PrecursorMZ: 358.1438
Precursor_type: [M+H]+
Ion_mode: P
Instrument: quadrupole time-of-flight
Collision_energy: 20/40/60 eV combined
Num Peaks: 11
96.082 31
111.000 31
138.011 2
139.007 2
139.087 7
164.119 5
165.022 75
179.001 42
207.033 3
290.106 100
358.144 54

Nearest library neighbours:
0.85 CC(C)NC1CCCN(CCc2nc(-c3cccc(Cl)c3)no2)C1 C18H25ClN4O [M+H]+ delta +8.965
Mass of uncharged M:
357.1356
Deduce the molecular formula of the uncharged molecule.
C18H20ClN5O
Write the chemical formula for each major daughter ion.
290.106 C15H17ClN3O+, 207.033 C10H8ClN2O+, 179.001 C8H4ClN2O+, 165.022 C8H6ClN2+, 164.119 C9H14N3+, 111.000 C6H4Cl+, 96.082 C6H10N+
Structure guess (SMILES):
Clc1cccc(-c2noc(CCN3CCC(n4ccnc4)CC3)n2)c1
